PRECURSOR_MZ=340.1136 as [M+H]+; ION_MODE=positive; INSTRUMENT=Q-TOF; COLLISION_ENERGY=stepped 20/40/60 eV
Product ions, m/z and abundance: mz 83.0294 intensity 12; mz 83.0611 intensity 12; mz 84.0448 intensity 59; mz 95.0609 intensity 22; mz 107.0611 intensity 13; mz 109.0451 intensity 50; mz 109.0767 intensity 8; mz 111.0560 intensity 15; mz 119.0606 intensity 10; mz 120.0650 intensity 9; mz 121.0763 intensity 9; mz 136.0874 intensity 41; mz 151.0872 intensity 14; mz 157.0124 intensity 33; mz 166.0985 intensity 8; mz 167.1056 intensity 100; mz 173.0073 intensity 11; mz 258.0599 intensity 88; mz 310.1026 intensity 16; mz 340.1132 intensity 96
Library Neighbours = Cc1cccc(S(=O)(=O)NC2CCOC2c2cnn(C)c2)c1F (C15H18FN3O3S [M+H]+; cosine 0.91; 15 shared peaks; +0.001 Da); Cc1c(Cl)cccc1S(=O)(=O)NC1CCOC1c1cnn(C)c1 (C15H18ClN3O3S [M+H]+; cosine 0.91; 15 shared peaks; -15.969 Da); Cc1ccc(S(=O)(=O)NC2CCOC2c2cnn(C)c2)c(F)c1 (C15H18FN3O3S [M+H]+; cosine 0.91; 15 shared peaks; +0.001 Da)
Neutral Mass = 339.1053
Candidate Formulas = C15H16ClF2N5 (+0.3 ppm), C10H13F4N7O2 (-1.1 ppm), C11H17F3N5O2P (-2.6 ppm), C9H17F4N3O6 (+2.9 ppm), C15H18FN3O3S (+3.0 ppm); 74 CHNOPSFCl formulas within 10 ppm
Formula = C15H18FN3O3S
Rdbe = 8
Name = 2-fluoro-5-methyl-N-[(2R,3S)-2-(1-methyl-1H-pyrazol-4-yl)oxolan-3-yl]benzene-1-sulfonamide
Smiles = Cc1ccc(F)c(S(=O)(=O)NC2CCOC2c2cnn(C)c2)c1
